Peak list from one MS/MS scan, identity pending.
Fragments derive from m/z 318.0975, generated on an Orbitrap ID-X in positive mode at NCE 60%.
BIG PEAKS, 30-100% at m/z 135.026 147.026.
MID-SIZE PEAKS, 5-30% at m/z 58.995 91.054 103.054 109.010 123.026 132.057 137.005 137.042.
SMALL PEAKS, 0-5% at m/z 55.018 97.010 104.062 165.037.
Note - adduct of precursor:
[M+H]+
Determine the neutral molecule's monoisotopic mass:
317.0908
Proposed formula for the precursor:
C17H20NOS2+
Formula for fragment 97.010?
C5H5S+
Which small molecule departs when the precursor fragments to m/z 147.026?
C8H13NOS
Chemical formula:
C17H19NOS2
Can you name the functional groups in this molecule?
amide, thioether, benzene ring, thiophene
Structure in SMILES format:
CCSc1ccccc1C(=O)NCC1(c2ccsc2)CC1
